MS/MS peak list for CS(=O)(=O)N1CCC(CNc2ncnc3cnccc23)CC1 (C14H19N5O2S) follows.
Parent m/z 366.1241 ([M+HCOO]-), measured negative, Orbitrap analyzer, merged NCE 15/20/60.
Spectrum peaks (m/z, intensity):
78.9853	3
93.9963	8
145.0515	59
158.0593	3
242.1411	42
320.1187	100
